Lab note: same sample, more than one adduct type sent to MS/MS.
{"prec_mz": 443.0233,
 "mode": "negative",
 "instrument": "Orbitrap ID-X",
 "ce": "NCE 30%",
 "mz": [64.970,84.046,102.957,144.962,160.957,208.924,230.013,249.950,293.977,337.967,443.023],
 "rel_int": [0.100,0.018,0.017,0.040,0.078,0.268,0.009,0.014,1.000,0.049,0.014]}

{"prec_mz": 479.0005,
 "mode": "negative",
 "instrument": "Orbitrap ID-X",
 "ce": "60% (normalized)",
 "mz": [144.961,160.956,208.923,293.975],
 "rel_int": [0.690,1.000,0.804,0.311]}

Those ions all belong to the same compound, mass 444.0306 from 443.0233 as [M-H]-; 444.0311 from 479.0005 as [M+Cl]-.
{"formula": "C18H18Cl2N2O5S", "fragments": "from the [M+Cl]- precursor, 293.975 C10H10Cl2NO3S-", "smiles": "c1cc(NC(=O)c2cc(S(=O)(=O)N3CCOCC3)c(Cl)cc2Cl)ccc1OC"}
